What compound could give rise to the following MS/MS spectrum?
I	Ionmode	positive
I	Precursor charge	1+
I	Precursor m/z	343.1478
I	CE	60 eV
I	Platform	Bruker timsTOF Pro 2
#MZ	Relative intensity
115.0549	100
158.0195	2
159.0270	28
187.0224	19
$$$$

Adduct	[M+H]+
Formula	C19H22N2O2S
Groups	amide, benzene ring, piperidine, thiophene
Smiles	CCNC(=O)C1CCN(C(=O)c2cscc2-c2ccccc2)CC1
